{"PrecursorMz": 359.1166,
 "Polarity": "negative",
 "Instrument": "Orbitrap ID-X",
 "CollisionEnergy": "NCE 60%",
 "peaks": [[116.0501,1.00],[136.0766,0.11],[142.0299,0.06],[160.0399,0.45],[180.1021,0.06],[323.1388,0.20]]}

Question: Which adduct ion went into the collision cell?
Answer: [M+Cl]-
Question: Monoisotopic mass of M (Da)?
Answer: 324.1474
Question: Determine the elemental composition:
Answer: C19H20N2O3
Question: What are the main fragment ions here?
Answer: 323.1388 C19H19N2O3-; 160.0399 C9H6NO2-; 142.0299 C9H4NO-; 136.0766 C8H10NO-; 116.0501 C8H6N-
Question: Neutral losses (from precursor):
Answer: ClH (hydrogen chloride) to 323.1388
Question: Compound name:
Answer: dolasetron
Question: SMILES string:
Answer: C1(OC(=O)c2c[nH]c3ccccc23)CC2CC3CC(C1)N2CC3=O
